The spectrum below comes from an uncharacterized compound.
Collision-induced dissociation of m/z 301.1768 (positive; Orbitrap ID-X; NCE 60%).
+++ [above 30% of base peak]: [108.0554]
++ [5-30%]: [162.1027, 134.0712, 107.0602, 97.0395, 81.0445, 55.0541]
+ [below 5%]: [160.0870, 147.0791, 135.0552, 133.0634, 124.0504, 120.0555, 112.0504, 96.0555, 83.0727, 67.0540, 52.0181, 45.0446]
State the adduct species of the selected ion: [M+H]+. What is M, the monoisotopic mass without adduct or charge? 300.1699. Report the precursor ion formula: C15H21N6O+. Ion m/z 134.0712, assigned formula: C7H8N3+. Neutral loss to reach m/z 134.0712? C8H13N3O. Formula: C15H20N6O. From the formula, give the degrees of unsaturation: 9. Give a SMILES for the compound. C1CC(Nc2cc(OCC)ncn2)CCN1c1cnccn1.
